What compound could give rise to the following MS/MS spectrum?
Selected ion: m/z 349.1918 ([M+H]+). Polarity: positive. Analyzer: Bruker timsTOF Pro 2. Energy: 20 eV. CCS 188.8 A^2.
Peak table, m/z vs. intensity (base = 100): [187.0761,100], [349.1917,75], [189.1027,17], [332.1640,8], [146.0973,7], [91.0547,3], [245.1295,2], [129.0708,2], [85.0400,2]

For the [M+H]+ case the neutral comes to 349.1918 - 1.0073 = 348.1845 Da.
There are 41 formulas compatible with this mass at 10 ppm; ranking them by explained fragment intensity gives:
C19H25FN2O3 -1.1 ppm, 100%
C22H24N2O2 +2.1 ppm, 100%
C15H21FN8O +6.6 ppm, 100%
C15H24N8S +0.2 ppm, 99%
C17H25ClN6 +4.6 ppm, 99%
Rather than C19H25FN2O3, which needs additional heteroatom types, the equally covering C22H24N2O2 is selected (+2.1 ppm, RDBE 12).
Fragment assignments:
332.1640 C22H22NO2+, loss of ammonia (H3N)
189.1027 C11H13N2O+, loss of C11H12O
187.0761 C12H11O2+, loss of C10H14N2
146.0973 C10H12N+, loss of C12H13NO2
91.0547 C7H7+, loss of C15H18N2O2; benzyl/tropylium
Fragment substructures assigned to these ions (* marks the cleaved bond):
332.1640 *C1CN(C(=O)c2oc3c(C)ccc(C)c3c2C)CC1c1ccccc1
189.1027 *C(=O)N1CC(N)C(c2ccccc2)C1
187.0761 *C(=O)c1oc2c(C)ccc(C)c2c1C
91.0547 *C(*)c1ccccc1
The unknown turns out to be (3S,4R)-4-phenyl-1-(3,4,7-trimethyl-1-benzofuran-2-carbonyl)pyrrolidin-3-amine; its formula is C22H24N2O2 and its SMILES is Cc1ccc(C)c2c(C)c(C(=O)N3CC(N)C(c4ccccc4)C3)oc12.
